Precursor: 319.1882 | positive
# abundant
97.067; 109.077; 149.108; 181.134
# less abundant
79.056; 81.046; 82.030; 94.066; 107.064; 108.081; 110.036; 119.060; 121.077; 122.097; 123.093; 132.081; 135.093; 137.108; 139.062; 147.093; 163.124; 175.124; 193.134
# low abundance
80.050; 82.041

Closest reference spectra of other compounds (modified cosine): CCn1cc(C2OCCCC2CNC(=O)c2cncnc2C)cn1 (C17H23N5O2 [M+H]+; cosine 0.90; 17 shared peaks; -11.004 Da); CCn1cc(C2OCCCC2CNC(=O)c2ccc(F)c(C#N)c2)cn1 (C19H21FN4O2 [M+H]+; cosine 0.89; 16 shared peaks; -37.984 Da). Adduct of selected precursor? [M+H]+. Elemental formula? C15H22N6O2. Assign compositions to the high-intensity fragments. 193.134 C11H17N2O+; 181.134 C10H17N2O+; 149.108 C9H13N2+; 135.093 C8H11N2+; 121.077 C7H9N2+; 110.036 C4H4N3O+; 109.077 C6H9N2+; 82.030 C4H4NO+. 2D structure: CCn1cc(C2OCCCC2CNC(=O)c2cnnn2C)cn1. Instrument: Bruker timsTOF Pro 2. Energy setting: 40 eV. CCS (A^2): 179.1.
